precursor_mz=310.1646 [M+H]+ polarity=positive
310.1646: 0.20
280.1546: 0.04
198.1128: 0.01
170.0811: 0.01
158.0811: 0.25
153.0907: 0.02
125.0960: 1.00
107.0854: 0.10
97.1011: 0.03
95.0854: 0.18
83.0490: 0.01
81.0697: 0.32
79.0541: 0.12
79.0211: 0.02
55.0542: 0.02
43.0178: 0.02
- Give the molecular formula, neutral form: C16H23NO5
- Major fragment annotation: 158.0811 C7H12NO3+; 125.0960 C8H13O+; 95.0854 C7H11+; 81.0697 C6H9+; 79.0541 C6H7+
- Please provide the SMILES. O=C(O)C12COCC1CN(C(=O)C1(C3CC3)CCOCC1)C2
- Instrument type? Orbitrap ID-X
- Collision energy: NCE 20%
